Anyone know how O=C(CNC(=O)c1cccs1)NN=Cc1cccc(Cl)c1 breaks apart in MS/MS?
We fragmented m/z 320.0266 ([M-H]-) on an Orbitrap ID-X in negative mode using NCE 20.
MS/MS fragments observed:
183.022   100, 99.019   93 (C3H3N2O2-), 320.026   58 (C14H11ClN3O2S-), 153.022   50 (C7H6ClN2-), 165.996   43 (C7H4NO2S-), 116.956   17, 182.015   11, 236.022   9 (C10H7ClN3O2-).
